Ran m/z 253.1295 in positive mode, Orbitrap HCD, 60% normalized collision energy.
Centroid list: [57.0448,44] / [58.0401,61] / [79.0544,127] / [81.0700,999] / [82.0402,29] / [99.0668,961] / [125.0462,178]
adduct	[M+H]+
formula	C11H16N4O3
smiles	Cc1nc(NC(=O)C2CCCC(C(=O)O)C2)n[nH]1
